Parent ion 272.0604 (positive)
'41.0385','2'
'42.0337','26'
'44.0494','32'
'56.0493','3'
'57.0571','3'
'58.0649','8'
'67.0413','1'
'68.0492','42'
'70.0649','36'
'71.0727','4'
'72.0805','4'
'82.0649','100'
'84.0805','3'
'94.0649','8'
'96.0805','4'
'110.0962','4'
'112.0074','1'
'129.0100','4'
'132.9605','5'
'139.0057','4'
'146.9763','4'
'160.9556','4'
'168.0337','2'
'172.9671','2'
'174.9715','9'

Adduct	[M+H]+
Candidate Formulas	C13H15Cl2NO (+0.2 ppm), C8H12ClF2N3O3 (-1.5 ppm), C9H16ClFNO3P (-3.4 ppm); 15 CHNOPSFCl formulas within 5 ppm
Formula	C13H15Cl2NO
Rdbe	6
Class	Benzene and substituted derivatives / Halobenzenes
Name	Clorgiline
Smiles	C#CCN(C)CCCOc1ccc(Cl)cc1Cl
Instrument	Orbitrap ID-X
Collision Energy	NCE 60
